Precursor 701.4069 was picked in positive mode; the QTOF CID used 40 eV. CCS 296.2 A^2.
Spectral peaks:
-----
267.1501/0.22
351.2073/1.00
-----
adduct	[2M+H]+
formula	C22H26N2O2
smiles	O=C(Nc1ccc(NC2CCOCC2)cc1)c1ccc(C2CCC2)cc1
